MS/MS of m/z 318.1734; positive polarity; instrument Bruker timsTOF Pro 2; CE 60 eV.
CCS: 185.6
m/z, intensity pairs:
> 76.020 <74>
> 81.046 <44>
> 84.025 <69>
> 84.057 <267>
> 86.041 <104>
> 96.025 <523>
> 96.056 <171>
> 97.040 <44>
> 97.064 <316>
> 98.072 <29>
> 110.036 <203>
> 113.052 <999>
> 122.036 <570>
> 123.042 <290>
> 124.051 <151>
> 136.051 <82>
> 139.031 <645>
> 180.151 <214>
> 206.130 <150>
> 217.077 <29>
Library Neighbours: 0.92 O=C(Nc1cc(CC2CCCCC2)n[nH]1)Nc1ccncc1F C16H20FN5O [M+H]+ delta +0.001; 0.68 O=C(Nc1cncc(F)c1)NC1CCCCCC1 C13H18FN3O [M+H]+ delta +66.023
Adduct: [M+H]+
Formula: C16H20FN5O
Fragments: 139.031 C6H4FN2O+, 123.042 C5H5N3O+, 122.036 C5H4N3O+, 113.052 C5H6FN2+, 96.025 C5H3FN+
Smiles: n1cc(F)cc(NC(=O)Nc2cc(CC3CCCCC3)n[nH]2)c1
Name: 3-[3-(cyclohexylmethyl)-1H-pyrazol-5-yl]-1-(5-fluoropyridin-3-yl)urea
